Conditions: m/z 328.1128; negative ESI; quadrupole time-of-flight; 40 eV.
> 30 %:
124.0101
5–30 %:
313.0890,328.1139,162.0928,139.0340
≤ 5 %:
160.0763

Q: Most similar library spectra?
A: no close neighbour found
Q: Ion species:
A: [M-H]-
Q: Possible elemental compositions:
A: C17H19N3O2S (+0.8 ppm), C12H22F3N3S2 (-2.0 ppm), C14H17F2N3O4 (+4.1 ppm), C9H18ClF2N7O2 (+6.7 ppm), C19H17F2NO2 (-8.1 ppm); 52 CHNOPSFCl formulas within 10 ppm
Q: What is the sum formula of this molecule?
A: C17H19N3O2S
Q: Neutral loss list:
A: CH3 (a methyl radical) to 313.0890
Q: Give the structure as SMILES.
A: CSc1ccc(NC(=O)c2cc3c([nH]c2=O)CCCCC3)cn1
Q: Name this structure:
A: N-[6-(methylsulfanyl)pyridin-3-yl]-2-oxo-1H,2H,5H,6H,7H,8H,9H-cyclohepta[b]pyridine-3-carboxamide
